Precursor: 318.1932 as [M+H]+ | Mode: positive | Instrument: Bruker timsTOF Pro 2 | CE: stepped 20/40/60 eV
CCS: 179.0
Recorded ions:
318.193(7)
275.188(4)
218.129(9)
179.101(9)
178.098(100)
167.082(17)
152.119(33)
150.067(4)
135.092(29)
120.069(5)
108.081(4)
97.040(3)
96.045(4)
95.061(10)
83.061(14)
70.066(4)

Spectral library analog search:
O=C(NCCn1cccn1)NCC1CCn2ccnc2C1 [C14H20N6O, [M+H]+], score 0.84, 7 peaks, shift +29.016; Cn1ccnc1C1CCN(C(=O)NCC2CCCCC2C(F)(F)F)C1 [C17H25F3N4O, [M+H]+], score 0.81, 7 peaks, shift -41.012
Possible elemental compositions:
C16H23N5O2 (+2.4 ppm), C16H31NOS2 (+3.8 ppm), C11H23F4N5O (+6.5 ppm), C11H21F2N9 (-9.1 ppm); 15 CHNOPSFCl formulas within 10 ppm
What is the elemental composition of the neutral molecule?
C16H23N5O2
Assigned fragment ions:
178.098 C9H12N3O+; 167.082 C8H11N2O2+; 152.119 C8H14N3+; 135.092 C8H11N2+; 83.061 C4H7N2+
Detected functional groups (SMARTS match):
urea, pyrrolidine, pyrazole
Output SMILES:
N(C(=O)N1CCC(n2cc(C)cn2)C1)c1c(C)noc1C(C)C
Known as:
3-(4-methyl-1H-pyrazol-1-yl)-N-[3-methyl-5-(propan-2-yl)-1,2-oxazol-4-yl]pyrrolidine-1-carboxamide
